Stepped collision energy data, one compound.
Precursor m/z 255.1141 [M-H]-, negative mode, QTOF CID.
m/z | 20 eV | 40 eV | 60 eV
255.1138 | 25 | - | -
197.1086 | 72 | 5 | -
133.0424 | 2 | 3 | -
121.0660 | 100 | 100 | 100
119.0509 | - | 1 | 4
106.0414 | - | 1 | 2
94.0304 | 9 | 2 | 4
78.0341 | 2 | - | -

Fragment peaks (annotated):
197.1086 C13H13N2-; 121.0660 C8H9O-
Proposed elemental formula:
C15H16N2O2
What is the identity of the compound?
2-(2,4-dimethylphenoxy)-N-(pyridin-3-yl)acetamide
SMILES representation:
Cc1ccc(OCC(=O)Nc2cccnc2)c(C)c1
